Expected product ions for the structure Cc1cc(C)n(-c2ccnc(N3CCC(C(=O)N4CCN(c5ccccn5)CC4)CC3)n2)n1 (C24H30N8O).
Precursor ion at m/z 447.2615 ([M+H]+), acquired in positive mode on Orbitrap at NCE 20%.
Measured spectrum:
256.156:3
284.151:20
447.261:100
